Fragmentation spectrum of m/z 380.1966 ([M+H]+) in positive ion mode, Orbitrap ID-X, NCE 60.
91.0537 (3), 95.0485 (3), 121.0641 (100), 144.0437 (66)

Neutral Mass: 379.1896
Candidate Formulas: C22H25N3O3 (-0.7 ppm), C19H29ClF3NO (+0.9 ppm), C11H27F2N5O7 (+3.9 ppm); 29 CHNOPSFCl formulas within 5 ppm
Formula: C22H25N3O3
Precursor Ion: C22H26N3O3+
Diagnostic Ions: 121.0641 = methoxybenzyl; 91.0537 = benzyl/tropylium
Smiles: CC(C)C(NC(=O)c1cc2ccccc2[nH]1)C(=O)NCc1ccc(OC)cc1
Name: EiM08-08769
